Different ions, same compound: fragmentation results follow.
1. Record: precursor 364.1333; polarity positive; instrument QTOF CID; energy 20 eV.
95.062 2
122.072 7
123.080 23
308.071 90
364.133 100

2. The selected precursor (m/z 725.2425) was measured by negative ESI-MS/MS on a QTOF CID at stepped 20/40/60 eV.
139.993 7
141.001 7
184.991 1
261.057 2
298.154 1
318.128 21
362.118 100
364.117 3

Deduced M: 363.1260 from 364.1333 as [M+H]+; 363.1249 from 725.2425 as [2M-H]-.
{"formula": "C17H21N3O4S", "fragments": "from the [2M-H]- precursor, 362.118 C17H20N3O4S-; 141.001 C6H5O2S-", "smiles": "CCC(C)n1ncc(NS(=O)(=O)c2ccc(C(=O)O)cc2)c1C1CC1"}
